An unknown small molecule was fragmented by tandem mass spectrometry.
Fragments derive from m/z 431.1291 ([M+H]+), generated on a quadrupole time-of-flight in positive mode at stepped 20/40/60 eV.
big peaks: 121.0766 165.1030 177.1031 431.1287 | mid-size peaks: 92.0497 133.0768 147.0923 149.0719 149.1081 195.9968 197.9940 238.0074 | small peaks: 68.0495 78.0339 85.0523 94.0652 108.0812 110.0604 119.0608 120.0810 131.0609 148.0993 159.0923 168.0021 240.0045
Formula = C21H20ClFN4O3
Smiles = Cc1onc(-c2c(F)cccc2Cl)c1C(=O)NCc1cccnc1N1CCOCC1
Name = 3-(2-chloro-6-fluorophenyl)-5-methyl-N-{[2-(morpholin-4-yl)pyridin-3-yl]methyl}-1,2-oxazole-4-carboxamide
